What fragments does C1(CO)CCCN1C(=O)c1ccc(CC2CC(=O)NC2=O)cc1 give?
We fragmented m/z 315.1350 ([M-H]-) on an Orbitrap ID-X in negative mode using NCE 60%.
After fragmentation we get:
41.9981   999 (CNO-),
70.0294   30 (C3H4NO-),
91.0548   176 (C7H7-),
96.0086   340 (C4H2NO2-),
97.0165   51 (C4H3NO2-),
98.0243   78 (C4H4NO2-),
119.0497   212 (C8H7O-),
121.0292   28,
134.0607   95 (C8H8NO-),
135.0446   160,
148.0762   71 (C9H10NO-),
158.0604   45 (C10H8NO-),
160.0762   94 (C10H10NO-),
186.0919   47 (C12H12NO-),
187.0633   112 (C11H9NO2-),
188.0710   98 (C11H10NO2-),
188.1076   92 (C12H14NO-),
200.1079   34 (C13H14NO-),
216.0659   43 (C12H10NO3-),
218.1186   24 (C13H16NO2-)
